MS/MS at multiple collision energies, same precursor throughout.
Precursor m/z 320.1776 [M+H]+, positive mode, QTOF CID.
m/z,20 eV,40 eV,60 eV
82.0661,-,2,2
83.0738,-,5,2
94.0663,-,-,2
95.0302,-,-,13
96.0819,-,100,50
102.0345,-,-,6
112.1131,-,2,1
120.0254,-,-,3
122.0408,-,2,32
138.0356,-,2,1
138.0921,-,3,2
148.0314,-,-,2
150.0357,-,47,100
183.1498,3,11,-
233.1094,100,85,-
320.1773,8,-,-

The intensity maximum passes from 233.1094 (C13H14FN2O+) at low energy to 150.0357 (C8H5FNO+) at high energy.
Question: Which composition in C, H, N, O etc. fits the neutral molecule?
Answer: C17H22FN3O2
Question: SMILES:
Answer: CCNC(=O)CC1CCCCN1Cc1nc2cc(F)ccc2o1
